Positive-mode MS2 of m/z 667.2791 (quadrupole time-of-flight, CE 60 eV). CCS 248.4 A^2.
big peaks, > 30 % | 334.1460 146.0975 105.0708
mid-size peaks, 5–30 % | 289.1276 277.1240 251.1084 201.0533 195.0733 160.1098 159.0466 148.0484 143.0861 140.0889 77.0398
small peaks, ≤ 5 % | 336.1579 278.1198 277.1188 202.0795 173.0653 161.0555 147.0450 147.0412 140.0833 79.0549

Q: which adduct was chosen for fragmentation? [2M+H]+. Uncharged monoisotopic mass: 333.1365. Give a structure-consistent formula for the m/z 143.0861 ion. C11H11+. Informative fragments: 77.0398 = phenyl. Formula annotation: C21H19NO3. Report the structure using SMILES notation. Cc1ccc(CN(C(=O)c2cc(=O)c3ccccc3o2)C2CC2)cc1.
